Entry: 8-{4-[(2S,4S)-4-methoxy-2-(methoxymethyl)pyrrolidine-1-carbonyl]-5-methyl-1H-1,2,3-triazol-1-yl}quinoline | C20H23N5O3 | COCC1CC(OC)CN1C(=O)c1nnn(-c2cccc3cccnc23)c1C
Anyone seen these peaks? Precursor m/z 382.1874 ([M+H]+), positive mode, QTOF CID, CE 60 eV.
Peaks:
MZ: 209.072 183.091 181.077 169.077 155.062 154.066 129.058 128.050
Int.: 42 23 100 59 22 27 79 71
assignment: - - - - - - [C9H7N+] [C9H6N+]
Ion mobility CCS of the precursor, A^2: 192.9
